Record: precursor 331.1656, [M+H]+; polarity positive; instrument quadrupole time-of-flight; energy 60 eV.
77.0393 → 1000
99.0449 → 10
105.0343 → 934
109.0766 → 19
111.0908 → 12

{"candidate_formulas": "C18H22N2O4 (+1.1 ppm), C15H23FN2O5 (-2.4 ppm), C14H26F3O3P (+3.5 ppm), C17H27ClO4 (-4.4 ppm); 49 CHNOPSFCl formulas within 10 ppm", "formula": "C18H22N2O4", "fragments": "105.0343 C7H5O+, 77.0393 C6H5+", "diagnostic_ions": "105.0343 = benzoyl, 77.0393 = phenyl", "smiles": "O=C(NCC1(C(=O)O)CC1)C1CCN(C(=O)c2ccccc2)CC1"}
